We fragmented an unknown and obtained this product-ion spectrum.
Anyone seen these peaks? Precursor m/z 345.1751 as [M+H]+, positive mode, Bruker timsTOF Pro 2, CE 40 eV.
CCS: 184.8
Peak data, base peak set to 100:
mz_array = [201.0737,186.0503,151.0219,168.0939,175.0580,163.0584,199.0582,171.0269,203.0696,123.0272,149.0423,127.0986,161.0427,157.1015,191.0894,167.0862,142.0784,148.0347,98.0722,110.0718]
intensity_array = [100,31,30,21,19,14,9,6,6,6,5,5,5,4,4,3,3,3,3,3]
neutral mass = 344.1671
precursor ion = C18H25N4OS+
fragments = 201.0737 C13H13S+; 199.0582 C13H11S+; 186.0503 C12H10S+; 175.0580 C11H11S+; 171.0269 C11H7S+; 163.0584 C10H11S+; 151.0219 C8H7OS+; 123.0272 C7H7S+
formula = C18H24N4OS
rdbe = 9
groups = amide; thioether; benzene ring
smiles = c1nnc(CNC(=O)c2cc(C)ccc2SC2CCCC2)n1CC
